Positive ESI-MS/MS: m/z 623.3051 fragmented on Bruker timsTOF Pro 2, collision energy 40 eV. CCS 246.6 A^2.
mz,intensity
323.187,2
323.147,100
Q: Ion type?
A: [2M+Na]+
Q: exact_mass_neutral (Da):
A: 300.1586
Q: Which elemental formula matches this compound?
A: C16H20N4O2
